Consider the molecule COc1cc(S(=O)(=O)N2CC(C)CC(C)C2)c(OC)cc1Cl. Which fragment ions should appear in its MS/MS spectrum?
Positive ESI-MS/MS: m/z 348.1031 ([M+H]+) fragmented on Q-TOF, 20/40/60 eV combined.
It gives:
s, >30%: [98.097 [C6H12N+],112.113 [C7H14N+],348.104 [C15H23ClNO4S+]]
m, 5-30%: [77.039 [C6H5+],108.057,111.000 [C6H4Cl+],125.987,141.011 [C7H6ClO+],143.026 [C7H8ClO+],171.021 [C8H8ClO2+],187.016,234.983 [C8H8ClO4S+]]
CCS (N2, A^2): 175.9
